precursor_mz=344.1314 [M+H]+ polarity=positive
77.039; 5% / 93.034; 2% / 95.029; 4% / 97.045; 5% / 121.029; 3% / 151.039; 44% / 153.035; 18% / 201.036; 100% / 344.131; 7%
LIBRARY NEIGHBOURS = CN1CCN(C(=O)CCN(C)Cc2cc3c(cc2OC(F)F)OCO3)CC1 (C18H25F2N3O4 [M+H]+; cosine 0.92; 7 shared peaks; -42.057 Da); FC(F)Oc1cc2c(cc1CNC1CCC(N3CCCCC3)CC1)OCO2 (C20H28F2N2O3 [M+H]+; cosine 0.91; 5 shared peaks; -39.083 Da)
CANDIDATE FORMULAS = C17H23F2NS2 (+0.4 ppm), C14H28Cl2NO2P (+1.9 ppm), C16H19F2NO5 (+2.9 ppm), C14H21F4NO2S (+3.5 ppm), C9H19F6N5S (-7.0 ppm); 61 CHNOPSFCl formulas within 10 ppm
FORMULA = C16H19F2NO5
PRECURSOR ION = C16H20F2NO5+
SMILES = CC1CC(C(=O)O)CN(Cc2cc3c(cc2OC(F)F)OCO3)C1
INSTRUMENT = Bruker timsTOF Pro 2
COLLISION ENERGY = stepped 20/40/60 eV
CCS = 173.8
